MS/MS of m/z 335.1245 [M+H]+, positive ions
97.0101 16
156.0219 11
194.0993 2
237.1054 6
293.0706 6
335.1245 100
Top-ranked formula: C17H22N2OS2
Calculated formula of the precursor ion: C17H23N2OS2+
Candidate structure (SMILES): c1cscc1CN1CCC(CNC(=O)c2cc(C)cs2)CC1
Instrument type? Orbitrap ID-X
Energy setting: 20% (normalized)
